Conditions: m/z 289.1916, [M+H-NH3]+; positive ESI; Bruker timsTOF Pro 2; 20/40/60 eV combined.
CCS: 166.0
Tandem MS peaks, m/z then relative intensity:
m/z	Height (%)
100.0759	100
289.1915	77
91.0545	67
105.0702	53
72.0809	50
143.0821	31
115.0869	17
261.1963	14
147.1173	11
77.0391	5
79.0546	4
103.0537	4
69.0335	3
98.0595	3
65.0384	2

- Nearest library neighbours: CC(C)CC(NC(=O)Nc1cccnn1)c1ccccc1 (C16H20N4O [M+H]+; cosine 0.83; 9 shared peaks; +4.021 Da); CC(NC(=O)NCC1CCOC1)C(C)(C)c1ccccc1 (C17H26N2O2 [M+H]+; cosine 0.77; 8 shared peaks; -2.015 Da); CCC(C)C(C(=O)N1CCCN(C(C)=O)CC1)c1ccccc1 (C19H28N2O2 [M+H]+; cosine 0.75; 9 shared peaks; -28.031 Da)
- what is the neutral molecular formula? C17H27N3O2
- Output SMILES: CC(NC(=O)NCC(C)(C)C(N)=O)C(C)(C)c1ccccc1
